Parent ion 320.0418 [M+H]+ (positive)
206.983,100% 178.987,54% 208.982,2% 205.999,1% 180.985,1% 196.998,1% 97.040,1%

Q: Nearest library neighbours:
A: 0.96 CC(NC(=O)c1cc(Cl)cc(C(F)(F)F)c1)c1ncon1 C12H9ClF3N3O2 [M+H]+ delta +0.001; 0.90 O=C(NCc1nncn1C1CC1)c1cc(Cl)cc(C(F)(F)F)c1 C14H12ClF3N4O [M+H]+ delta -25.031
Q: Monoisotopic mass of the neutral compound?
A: 319.0335
Q: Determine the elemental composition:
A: C12H9ClF3N3O2
Q: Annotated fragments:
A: 206.983 C8H3ClF3O+; 178.987 C7H3ClF3+
Q: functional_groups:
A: amide, benzene ring, trifluoromethyl, aryl chloride
Q: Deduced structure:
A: Cc1nc(CNC(=O)c2cc(Cl)cc(C(F)(F)F)c2)no1
Q: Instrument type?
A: Bruker timsTOF Pro 2
Q: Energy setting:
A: 40 eV
Q: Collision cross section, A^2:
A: 171.5
